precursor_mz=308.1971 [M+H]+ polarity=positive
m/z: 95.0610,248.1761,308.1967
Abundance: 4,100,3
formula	C16H25N3O3
precursor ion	C16H26N3O3+
groups	ester, amide, methoxy, pyrazole
smiles	C1(CC)CCC(NC(=O)C(C)n2cccn2)(C(=O)OC)CC1
name	methyl 4-ethyl-1-[2-(1H-pyrazol-1-yl)propanamido]cyclohexane-1-carboxylate
instrument	Bruker timsTOF Pro 2
collision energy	20 eV
ccs	174.0
